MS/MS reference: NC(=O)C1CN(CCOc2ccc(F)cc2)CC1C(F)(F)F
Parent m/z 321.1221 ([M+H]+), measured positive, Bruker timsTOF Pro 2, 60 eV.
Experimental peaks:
mz,intensity
68.050,15
72.045,11
83.030,13
89.020,44
91.055,23
94.066,19
95.030,36
95.073,12
96.081,47
98.041,36
109.026,47
109.045,44
124.056,22
137.021,22
138.053,75
164.068,100
